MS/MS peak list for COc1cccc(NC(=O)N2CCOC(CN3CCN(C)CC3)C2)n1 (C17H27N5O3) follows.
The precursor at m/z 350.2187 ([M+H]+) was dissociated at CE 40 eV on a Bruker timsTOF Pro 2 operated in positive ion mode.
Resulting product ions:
70.064 6
91.028 4
98.084 4 C5H10N2+
100.077 8 C5H10NO+
101.071 5 C4H9N2O+
101.109 4 C5H13N2+
108.041 7
108.046 7 C6H6NO+
113.109 8 C6H13N2+
119.024 4 C6H3N2O+
127.124 8 C7H15N2+
151.050 100
163.062 3
200.177 17
201.176 4
Ion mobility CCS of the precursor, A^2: 179.5
